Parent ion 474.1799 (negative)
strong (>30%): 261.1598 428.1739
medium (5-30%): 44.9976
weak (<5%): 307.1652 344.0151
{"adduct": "[M+HCOO]-", "candidate_formulas": "C23H28ClN3O3 (-0.5 ppm), C20H31NO7S (-1.0 ppm), C15H28N9O2PS (-1.7 ppm), C13H28FN7O6S (+2.6 ppm), C20H35Cl2F2NS (-4.3 ppm); 65 CHNOPSFCl formulas within 5 ppm", "formula": "C23H28ClN3O3", "fragments": "428.1739 C23H27ClN3O3-; 261.1598 C15H21N2O2-", "neutral_losses": "CH2O2 (formic acid from the adduct) to 428.1739", "smiles": "COc1cccc(CNC(=O)C2(C)CCN(C(=O)Nc3ccc(C)c(Cl)c3)CC2)c1", "name": "N1-(3-CHLORO-4-METHYLPHENYL)-N4-[(3-METHOXYPHENYL)METHYL]-4-METHYLPIPERIDINE-1,4-DICARBOXAMIDE", "instrument": "Orbitrap ID-X", "collision_energy": "NCE 15%"}
